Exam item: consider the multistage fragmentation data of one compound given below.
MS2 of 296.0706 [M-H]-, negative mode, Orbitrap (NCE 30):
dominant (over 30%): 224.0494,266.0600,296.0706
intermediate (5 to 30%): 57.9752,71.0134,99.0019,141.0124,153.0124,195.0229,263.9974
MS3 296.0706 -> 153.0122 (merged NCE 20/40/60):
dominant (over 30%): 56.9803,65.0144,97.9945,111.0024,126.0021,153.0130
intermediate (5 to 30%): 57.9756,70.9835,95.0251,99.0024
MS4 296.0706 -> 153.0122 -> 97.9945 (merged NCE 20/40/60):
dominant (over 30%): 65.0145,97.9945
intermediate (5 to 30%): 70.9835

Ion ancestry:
C12H14N3O4S- -(C6H9NO3)-> C6H5N2OS- -(C3H3O)-> C3H2N2S-
1. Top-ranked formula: C12H15N3O4S
2. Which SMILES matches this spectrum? CC(=O)N1CC(C(=O)Nc2ncc(C3(O)COC3)s2)C1
